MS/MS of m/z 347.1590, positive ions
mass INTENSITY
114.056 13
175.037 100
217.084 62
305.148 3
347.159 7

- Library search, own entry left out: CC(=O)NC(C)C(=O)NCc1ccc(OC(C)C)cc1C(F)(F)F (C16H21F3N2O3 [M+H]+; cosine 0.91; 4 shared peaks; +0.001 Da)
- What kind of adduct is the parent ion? [M+H]+
- What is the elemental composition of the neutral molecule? C16H21F3N2O3
- Major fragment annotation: 217.084 C11H12F3O+, 175.037 C8H6F3O+, 114.056 C5H8NO2+
- Which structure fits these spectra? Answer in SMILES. CC(=O)NCCC(=O)NCc1ccc(OC(C)C)cc1C(F)(F)F
- Which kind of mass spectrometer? Bruker timsTOF Pro 2
- Which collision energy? 20 eV
- Collision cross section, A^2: 185.1
